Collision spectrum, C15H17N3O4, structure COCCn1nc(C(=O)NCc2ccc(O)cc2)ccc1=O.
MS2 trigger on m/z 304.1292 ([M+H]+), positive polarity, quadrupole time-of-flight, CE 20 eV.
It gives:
107.049:999
166.062:817
181.061:138
198.088:609
210.088:48
272.104:387
304.130:23
